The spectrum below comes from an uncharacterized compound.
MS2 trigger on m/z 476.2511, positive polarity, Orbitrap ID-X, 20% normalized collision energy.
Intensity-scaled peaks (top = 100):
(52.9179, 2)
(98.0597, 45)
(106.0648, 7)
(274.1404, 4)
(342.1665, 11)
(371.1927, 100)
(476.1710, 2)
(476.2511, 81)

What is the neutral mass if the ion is [M+H]+? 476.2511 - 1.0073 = 475.2438 Da.
Mass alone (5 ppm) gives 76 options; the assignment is C29H31F2N3O, error +0.6 ppm, RDBE 15.
Breaking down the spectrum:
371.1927 C22H25F2N2O+, loss of C7H7N
342.1665 C21H22F2NO+, loss of C8H10N2
274.1404 C17H18F2N+, loss of C12H14N2O
106.0648 C7H8N+, loss of C22H24F2N2O
98.0597 C5H8NO+, loss of C24H24F2N2
Fragmentation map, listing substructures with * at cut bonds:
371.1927 *NC(=O)C1(*)CCN(CCCC(c2ccc(F)cc2)c2ccc(F)cc2)CC1
106.0648 *CN(*)c1ccccc1
Which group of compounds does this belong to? Diphenylmethanes
Answer: Fluspirilene; C29H31F2N3O; Fc1ccc(C(CCCN2CCC3(CC2)C(=O)NCN3c2ccccc2)c2ccc(F)cc2)cc1
